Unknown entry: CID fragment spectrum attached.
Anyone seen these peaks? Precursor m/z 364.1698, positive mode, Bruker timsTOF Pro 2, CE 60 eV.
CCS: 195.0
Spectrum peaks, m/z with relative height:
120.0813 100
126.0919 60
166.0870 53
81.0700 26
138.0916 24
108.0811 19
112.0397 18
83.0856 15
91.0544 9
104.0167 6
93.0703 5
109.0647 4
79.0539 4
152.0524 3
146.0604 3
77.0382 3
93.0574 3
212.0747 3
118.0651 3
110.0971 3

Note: [M+H]+ assumed; M = 364.1698 - 1.0073 = 363.1625 Da.
Candidate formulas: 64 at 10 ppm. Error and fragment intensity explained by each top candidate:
C15H26FN3O4S -0.8 ppm, 98%
C13H20F3N7O2 -1.5 ppm, 98%
C18H25N3O3S +2.4 ppm, 97%
Candidates C18H25N3O3S and C13H20F3N7O2 share identical fragment coverage; final call C18H25N3O3S (+2.4 ppm, RDBE 8).
How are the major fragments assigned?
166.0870 C9H12NO2+, loss of C9H14N2OS
138.0916 C8H12NO+, loss of C10H14N2O2S
126.0919 C7H12NO+, loss of C11H14N2O2S
120.0813 C8H10N+, loss of C10H16N2O3S
112.0397 C5H6NO2+, loss of C13H20N2OS
108.0811 C7H10N+, loss of C11H16N2O3S
81.0700 C6H9+, loss of C12H17N3O3S
Fragments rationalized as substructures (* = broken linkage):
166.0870 *CC(=O)NC1CCCC(C(*)=O)C1
138.0916 *CC(=O)NC1CCCC(*)C1
126.0919 *C1CCCC(C(N)=O)C1
108.0811 *Nc1ccc(C)cc1
Candidate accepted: Cc1ccc(NC(=O)CSCC(=O)NC2CCCC(C(N)=O)C2)cc1, C18H25N3O3S.
